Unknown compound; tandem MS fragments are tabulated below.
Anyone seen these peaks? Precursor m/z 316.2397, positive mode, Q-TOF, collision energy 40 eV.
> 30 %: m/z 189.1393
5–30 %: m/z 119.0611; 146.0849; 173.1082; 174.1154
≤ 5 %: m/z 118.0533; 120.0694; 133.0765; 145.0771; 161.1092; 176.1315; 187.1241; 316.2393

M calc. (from [M+H]+): 316.2397 - 1.0073 = 315.2324 Da
The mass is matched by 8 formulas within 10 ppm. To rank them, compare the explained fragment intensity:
C19H29N3O +4.3 ppm, 100%
C9H27F2N9O +5.6 ppm, 17%
C12H26FN9 +9.2 ppm, 17%
C17H34NO2P -0.9 ppm, 7%
Looks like C19H29N3O is the answer: fragments fit, +4.3 ppm, RDBE 7.
Candidate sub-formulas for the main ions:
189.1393 C12H17N2+, loss of C7H13NO
176.1315 C11H16N2+, loss of C8H14NO
174.1154 C11H14N2+, loss of C8H16NO
173.1082 C11H13N2+, loss of C8H17NO
146.0849 C9H10N2+, loss of C10H20NO
133.0765 C8H9N2+, loss of C11H21NO
119.0611 C7H7N2+, loss of C12H23NO
Cleavage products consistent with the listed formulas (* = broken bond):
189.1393 *CNc1ccccc1N1CCCCC1
176.1315 *Nc1ccccc1N1CCCCC1
174.1154 *Nc1ccccc1N1CCCCC1
173.1082 *Nc1ccccc1N1CCCCC1
Best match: O=C(CNc1ccccc1N1CCCCC1)NC1CCCCC1 [C19H29N3O]
